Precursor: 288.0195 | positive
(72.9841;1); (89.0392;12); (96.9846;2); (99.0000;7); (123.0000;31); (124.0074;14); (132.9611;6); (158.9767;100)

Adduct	[M+H]+
Neutral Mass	287.0116
Candidate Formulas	C12H11Cl2NO3 (+2.2 ppm), C8H9N5O3S2 (-8.6 ppm), C8H11F2NO4S2 (+8.6 ppm); 48 CHNOPSFCl formulas within 10 ppm
Formula	C12H11Cl2NO3
Fragments	158.9767 C7H5Cl2+; 124.0074 C7H5Cl+; 123.0000 C7H4Cl+
Smiles	O=C(Cc1c(Cl)cccc1Cl)NC1(C(=O)O)CC1
Name	1-[2-(2,6-dichlorophenyl)acetamido]cyclopropane-1-carboxylic acid
Instrument	Bruker timsTOF Pro 2
Collision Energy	60 eV
Ccs	154.6
